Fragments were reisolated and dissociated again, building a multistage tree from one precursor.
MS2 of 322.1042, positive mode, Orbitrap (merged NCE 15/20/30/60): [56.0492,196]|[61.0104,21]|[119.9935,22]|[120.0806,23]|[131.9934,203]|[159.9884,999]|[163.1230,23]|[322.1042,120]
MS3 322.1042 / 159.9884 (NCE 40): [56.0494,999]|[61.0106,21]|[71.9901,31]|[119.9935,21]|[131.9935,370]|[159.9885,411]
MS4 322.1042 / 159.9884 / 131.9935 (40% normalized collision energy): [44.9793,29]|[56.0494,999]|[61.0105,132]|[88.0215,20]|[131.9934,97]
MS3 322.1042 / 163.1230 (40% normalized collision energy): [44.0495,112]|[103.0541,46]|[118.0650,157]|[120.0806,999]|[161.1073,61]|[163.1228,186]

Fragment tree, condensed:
C15H20N3OS2+, minus C10H14N2 gives C5H6NOS2+, minus CO gives C4H6NS2+
C15H20N3OS2+, minus C5H5NOS2 gives C10H15N2+
Determine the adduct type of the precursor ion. [M+H]+. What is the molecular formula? C15H19N3OS2. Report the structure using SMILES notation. O=C(CSC1=NCCS1)N1CCN(c2ccccc2)CC1. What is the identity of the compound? 2-(4,5-dihydro-1,3-thiazol-2-ylsulfanyl)-1-(4-phenylpiperazin-1-yl)ethanone.
